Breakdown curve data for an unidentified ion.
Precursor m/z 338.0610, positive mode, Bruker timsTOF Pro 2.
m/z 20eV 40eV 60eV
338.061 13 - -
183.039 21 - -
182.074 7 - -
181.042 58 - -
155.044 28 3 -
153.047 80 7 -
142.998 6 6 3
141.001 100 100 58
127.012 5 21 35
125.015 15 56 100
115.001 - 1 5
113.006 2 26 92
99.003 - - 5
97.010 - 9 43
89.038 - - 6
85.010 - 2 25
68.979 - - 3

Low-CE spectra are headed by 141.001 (C6H5O2S+); high-CE spectra are headed by 125.015 (C7H6Cl+).
What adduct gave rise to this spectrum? [M+H]+
Label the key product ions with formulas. 181.042 C10H10ClO+; 153.047 C9H10Cl+; 141.001 C6H5O2S+; 125.015 C7H6Cl+; 113.006 C5H5OS+; 97.010 C5H5S+; 85.010 C4H5S+
Molecular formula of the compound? C16H16ClNO3S
Structural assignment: CC(Cc1ccccc1Cl)C(=O)NCc1ccc(C(=O)O)s1
